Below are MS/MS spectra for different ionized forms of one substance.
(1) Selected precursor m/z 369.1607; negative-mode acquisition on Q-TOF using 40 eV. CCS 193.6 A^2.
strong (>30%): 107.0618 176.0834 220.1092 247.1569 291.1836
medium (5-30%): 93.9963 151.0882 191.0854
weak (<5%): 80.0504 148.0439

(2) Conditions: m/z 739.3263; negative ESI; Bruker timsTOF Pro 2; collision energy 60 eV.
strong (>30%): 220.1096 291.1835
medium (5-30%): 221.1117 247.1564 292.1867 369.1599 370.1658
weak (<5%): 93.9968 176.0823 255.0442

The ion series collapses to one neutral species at 370.1680 from 369.1607 as [M-H]-, 370.1668 from 739.3263 as [2M-H]-.
Elemental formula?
C16H26N4O4S
Fragment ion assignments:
from the [M-H]- precursor, 291.1836 C15H23N4O2-; 247.1569 C13H19N4O-; 220.1092 C11H14N3O2-; 176.0834 C9H10N3O-; 107.0618 C6H7N2-
Canonical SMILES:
CC1Cc2c(C(=O)N3CCN(S(C)(=O)=O)CC3(C)C)n[nH]c2C(C)O1
